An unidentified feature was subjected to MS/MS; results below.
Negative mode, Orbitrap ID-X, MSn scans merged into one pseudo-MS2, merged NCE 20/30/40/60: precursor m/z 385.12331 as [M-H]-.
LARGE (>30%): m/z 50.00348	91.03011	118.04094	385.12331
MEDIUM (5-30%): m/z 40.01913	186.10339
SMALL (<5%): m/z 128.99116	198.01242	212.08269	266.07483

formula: C20H20ClFN4O
groups: amide; nitrile; benzene ring; pyridine; piperidine; aryl fluoride; aryl chloride
smiles: CC(NC(=O)C1CCN(c2ccc(C#N)cn2)CC1)c1ccc(Cl)c(F)c1
